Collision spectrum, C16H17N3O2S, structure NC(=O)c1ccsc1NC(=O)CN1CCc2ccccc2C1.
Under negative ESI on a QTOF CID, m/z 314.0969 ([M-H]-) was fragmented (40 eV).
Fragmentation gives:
107.0262 100
98.0075 41
123.9857 20
144.0838 2
CCS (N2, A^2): 177.2
